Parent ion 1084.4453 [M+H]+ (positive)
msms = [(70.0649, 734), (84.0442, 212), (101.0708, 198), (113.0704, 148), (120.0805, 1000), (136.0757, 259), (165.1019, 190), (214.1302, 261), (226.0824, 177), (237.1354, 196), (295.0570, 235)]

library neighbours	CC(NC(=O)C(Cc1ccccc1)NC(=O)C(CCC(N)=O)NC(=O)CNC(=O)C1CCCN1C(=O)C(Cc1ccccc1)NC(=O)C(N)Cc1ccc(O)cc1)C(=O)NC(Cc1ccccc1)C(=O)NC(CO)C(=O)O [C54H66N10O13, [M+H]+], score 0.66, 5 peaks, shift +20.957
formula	C46H65N15O12S2
fragments	136.0757 C8H10NO+, 120.0805 C8H10N+, 70.0649 C4H8N+
class	Amino acids, peptides, and analogues
name	Argipressin
smiles	NC(=O)CCC1NC(=O)C(Cc2ccccc2)NC(=O)C(Cc2ccc(O)cc2)NC(=O)C(N)CSSCC(C(=O)N2CCCC2C(=O)NC(CCCN=C(N)N)C(=O)NCC(N)=O)NC(=O)C(CC(N)=O)NC1=O
instrument	Orbitrap ID-X
collision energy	NCE 45
